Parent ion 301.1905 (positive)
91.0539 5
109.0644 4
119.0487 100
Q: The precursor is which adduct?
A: [M+H]+
Q: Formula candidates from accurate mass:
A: C18H24N2O2 (-1.8 ppm), C13H24F4N2O (+2.5 ppm), C11H21FN8O (+3.3 ppm), C13H27F3N2S (-4.9 ppm); 10 CHNOPSFCl formulas within 5 ppm
Q: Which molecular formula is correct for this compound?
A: C18H24N2O2
Q: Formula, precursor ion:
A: C18H25N2O2+
Q: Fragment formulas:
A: 119.0487 C8H7O+, 109.0644 C7H9O+, 91.0539 C7H7+
Q: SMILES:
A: Cc1ccc(C(=O)N2CCCC2C(=O)NC2CCCC2)cc1
Q: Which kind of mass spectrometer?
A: Orbitrap ID-X
Q: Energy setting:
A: NCE 60
